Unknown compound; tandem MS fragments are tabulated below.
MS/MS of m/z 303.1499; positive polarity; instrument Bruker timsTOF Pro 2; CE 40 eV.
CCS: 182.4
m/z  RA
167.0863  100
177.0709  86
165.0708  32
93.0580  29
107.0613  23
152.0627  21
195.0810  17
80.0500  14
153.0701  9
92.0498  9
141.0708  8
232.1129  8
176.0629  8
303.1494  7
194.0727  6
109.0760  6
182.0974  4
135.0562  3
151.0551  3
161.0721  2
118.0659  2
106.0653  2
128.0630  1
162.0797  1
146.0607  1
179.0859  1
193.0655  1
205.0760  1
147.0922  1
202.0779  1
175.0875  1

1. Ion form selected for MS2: [M+H]+
2. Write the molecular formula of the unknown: C20H18N2O
3. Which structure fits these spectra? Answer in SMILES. O=C(NCc1ccncc1)C1CC1c1cccc2ccccc12
